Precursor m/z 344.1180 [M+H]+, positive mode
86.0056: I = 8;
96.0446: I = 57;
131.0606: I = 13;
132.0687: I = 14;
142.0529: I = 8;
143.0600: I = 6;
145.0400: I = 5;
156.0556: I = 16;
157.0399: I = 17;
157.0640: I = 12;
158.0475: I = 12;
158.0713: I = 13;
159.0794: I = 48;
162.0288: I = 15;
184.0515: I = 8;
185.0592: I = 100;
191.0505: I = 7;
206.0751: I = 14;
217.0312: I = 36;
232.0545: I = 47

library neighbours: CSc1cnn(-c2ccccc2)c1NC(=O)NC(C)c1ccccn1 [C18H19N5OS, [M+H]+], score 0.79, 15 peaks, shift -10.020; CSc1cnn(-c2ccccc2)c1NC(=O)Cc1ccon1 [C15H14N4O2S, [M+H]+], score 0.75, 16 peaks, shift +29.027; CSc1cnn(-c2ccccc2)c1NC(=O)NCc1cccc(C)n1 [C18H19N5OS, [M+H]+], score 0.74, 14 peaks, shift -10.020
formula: C16H17N5O2S
precursor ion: C16H18N5O2S+
fragments: 232.0545 C11H10N3OS+; 206.0751 C10H12N3S+; 158.0713 C9H8N3+; 156.0556 C9H6N3+; 96.0446 C5H6NO+
name: 1-[(5-methyl-1,3-oxazol-4-yl)methyl]-3-[4-(methylsulfanyl)-1-phenyl-1H-pyrazol-5-yl]urea
smiles: CSc1cnn(-c2ccccc2)c1NC(=O)NCc1ncoc1C
instrument: Bruker timsTOF Pro 2
collision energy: 40 eV
ccs: 177.2
